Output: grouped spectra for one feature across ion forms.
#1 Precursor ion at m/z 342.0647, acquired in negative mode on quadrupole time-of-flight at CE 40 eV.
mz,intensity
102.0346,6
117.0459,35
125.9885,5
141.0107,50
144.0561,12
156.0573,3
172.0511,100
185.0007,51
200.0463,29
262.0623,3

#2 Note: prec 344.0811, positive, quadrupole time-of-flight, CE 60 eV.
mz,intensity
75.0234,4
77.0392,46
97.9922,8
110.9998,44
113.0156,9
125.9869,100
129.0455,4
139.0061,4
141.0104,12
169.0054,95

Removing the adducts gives 343.0720 from 342.0647 as [M-H]-, 343.0738 from 344.0811 as [M+H]+.
1. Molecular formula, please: C17H14ClN3O3
2. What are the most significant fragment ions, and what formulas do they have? from the [M-H]- precursor, 200.0463 C10H6N3O2-; 185.0007 C8H6ClO3-; 172.0511 C9H6N3O-; 144.0561 C8H6N3-; 141.0107 C7H6ClO-
3. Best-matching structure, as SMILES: COc1ccc(C(=O)OCc2nc(N)c3ccccc3n2)c(Cl)c1
4. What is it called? (4-aminoquinazolin-2-yl)methyl 2-chloro-4-methoxybenzoate
